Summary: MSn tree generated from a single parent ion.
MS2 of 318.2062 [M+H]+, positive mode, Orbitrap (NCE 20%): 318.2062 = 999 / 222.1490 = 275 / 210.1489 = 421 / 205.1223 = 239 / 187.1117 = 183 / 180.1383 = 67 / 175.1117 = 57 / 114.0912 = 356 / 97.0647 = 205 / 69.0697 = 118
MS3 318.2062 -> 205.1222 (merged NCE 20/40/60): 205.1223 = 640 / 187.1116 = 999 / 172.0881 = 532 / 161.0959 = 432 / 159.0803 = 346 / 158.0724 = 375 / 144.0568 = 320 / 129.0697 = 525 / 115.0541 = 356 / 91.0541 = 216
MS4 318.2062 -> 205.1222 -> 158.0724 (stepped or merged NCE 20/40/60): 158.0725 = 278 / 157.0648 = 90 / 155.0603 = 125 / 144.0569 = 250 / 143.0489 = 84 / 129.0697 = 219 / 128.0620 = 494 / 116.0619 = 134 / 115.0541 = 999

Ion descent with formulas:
C19H28NO3+ -(C6H11NO)-> C13H17O2+ -(C2H7O)-> C11H10O+
FORMULA	C19H27NO3
SMILES	COc1ccccc1C1(CNC(=O)C2CCCC2)CCOCC1
